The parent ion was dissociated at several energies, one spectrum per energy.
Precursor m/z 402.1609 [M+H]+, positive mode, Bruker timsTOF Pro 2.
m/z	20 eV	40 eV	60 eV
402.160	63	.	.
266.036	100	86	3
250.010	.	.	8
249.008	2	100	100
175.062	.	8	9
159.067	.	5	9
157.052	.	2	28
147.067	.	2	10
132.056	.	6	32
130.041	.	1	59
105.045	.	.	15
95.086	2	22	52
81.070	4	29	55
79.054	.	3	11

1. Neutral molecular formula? C19H23N5O3S
2. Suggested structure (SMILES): c1cc2c(cc1C(=O)NC1CCCCC13CCCC3)S(=O)(=O)Nc1ncnn1-2
